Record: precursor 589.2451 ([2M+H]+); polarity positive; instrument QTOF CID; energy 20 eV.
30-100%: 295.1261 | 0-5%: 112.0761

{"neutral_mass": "294.1180", "formula": "C15H16F2N2O2", "smiles": "O=C1CCCCC(C(=O)N2CCc3c(F)ccc(F)c32)N1"}
